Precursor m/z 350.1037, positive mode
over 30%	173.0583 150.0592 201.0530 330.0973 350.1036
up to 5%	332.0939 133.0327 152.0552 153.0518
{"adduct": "[M+H]+", "candidate_formulas": "C15H18F3NO3S (+1.4 ppm), C11H22Cl2FN3O4 (-2.1 ppm), C15H13F2N5O3 (-6.4 ppm), C14H21Cl2F4N (-6.6 ppm), C13H12FN7O4 (+8.4 ppm); 91 CHNOPSFCl formulas within 10 ppm", "formula": "C15H18F3NO3S", "fragments": "332.0939 C15H17F3NO2S+, 330.0973 C15H18F2NO3S+, 201.0530 C10H8F3O+, 173.0583 C9H8F3+, 150.0592 C5H12NO2S+", "groups": "amide, sulfone, benzene ring, trifluoromethyl", "smiles": "O=C(CCc1cccc(C(F)(F)F)c1)NC1CCS(=O)(=O)CC1", "instrument": "Bruker timsTOF Pro 2", "collision_energy": "20 eV", "ccs": "174.8"}
